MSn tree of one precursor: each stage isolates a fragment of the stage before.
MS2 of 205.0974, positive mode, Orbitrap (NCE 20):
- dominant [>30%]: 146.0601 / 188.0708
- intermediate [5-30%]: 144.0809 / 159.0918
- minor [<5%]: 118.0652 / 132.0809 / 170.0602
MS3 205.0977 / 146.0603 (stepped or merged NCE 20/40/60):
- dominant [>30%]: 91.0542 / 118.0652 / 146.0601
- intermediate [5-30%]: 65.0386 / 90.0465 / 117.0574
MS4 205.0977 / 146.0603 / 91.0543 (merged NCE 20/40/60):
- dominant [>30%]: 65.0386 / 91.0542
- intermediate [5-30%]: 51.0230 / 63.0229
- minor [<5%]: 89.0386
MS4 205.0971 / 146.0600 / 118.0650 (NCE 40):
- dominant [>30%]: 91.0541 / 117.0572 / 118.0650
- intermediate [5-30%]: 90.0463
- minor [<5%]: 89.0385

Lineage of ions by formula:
C11H13N2O2+, minus C2H5NO gives C9H8NO+, minus C2HNO gives C7H7+
C11H13N2O2+, minus C2H5NO gives C9H8NO+, minus CO gives C8H8N+
Question: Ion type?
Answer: [M+H]+
Question: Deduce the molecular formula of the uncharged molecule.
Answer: C11H12N2O2
Question: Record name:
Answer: tryptophan
Question: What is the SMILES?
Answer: NC(Cc1c[nH]c2ccccc12)C(=O)O
Question: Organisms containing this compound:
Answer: Atractylodes lancea, Solanum lycopersicum, Caenorhabditis elegans, Pisum sativum, among others
